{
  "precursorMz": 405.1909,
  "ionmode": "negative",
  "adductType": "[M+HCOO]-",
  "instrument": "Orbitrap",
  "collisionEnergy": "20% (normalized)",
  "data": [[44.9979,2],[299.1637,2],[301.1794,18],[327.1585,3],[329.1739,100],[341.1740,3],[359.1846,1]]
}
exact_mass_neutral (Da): 360.1937. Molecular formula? C21H28O5. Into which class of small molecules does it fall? Hydroxysteroids. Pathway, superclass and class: Terpenoids; Steroids. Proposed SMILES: CC12CCC(=O)C=C1CCC1C2C(=O)CC2(C)C1CCC2(O)C(=O)CO. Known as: cortisone. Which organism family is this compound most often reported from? Hominidae.
